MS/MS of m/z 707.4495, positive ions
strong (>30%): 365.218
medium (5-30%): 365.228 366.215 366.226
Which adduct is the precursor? [2M+Na]+. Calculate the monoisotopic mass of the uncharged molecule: 342.2307. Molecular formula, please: C21H30N2O2. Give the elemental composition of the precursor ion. C42H60N4NaO4+. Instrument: Bruker timsTOF Pro 2. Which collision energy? 40 eV. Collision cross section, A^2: 274.6.
